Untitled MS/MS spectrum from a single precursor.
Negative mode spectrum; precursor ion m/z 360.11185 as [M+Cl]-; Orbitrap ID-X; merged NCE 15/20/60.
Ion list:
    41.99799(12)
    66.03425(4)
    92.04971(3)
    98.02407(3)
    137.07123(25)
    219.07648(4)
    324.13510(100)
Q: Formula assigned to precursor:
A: C18H19ClN3O3-
Q: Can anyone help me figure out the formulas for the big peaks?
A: 324.13510 C18H18N3O3-, 219.07648 C11H11N2O3-, 98.02407 C4H4NO2-, 66.03425 C4H4N-, 41.99799 CNO-
Q: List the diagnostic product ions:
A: 41.99799 = cyanate
Q: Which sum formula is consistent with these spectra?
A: C18H19N3O3
Q: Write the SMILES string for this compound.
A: c1ccccc1N1CC(C(=O)Nc2onc3c2CCCC3)CC1=O
